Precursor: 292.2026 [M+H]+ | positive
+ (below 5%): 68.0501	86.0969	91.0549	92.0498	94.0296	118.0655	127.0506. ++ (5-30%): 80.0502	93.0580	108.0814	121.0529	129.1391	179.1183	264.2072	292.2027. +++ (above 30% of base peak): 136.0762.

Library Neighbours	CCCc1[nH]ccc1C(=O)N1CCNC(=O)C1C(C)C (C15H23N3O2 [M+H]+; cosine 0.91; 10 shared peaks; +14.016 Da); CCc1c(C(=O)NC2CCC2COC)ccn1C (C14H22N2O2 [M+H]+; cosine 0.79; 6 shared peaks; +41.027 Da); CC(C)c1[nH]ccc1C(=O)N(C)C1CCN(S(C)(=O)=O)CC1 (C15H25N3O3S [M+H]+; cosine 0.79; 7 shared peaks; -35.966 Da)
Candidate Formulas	C9H25N9S (-0.1 ppm), C13H26FN3O3 (-1.7 ppm), C16H25N3O2 (+2.2 ppm), C15H30ClNO2 (-4.1 ppm), C11H26ClN7 (+5.2 ppm); 8 CHNOPSFCl formulas within 10 ppm
Formula	C16H25N3O2
Precursor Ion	C16H26N3O2+
Fragments	264.2072 C15H26N3O+, 179.1183 C10H15N2O+, 136.0762 C8H10NO+, 129.1391 C7H17N2+, 121.0529 C7H7NO+, 108.0814 C7H10N+, 93.0580 C6H7N+, 80.0502 C5H6N+
Neutral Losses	CO (carbon monoxide) to 264.2072
Smiles	O=C1NCCN(C(=O)c2cc[nH]c2C(C)C)C1CC(C)C
Instrument	Bruker timsTOF Pro 2
Collision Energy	stepped 20/40/60 eV
Ccs	168.8
